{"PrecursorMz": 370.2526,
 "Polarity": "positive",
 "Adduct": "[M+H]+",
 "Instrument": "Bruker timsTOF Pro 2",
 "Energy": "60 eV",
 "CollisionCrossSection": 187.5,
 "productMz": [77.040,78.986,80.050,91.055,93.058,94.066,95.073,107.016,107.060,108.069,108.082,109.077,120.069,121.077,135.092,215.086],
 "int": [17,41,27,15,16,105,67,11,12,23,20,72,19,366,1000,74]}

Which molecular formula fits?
C19H35N3O2S
Give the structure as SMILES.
C(CS(C)(=O)=O)n1nc(C)c(CN2CCCC(C(C)(C)C)CC2)c1C
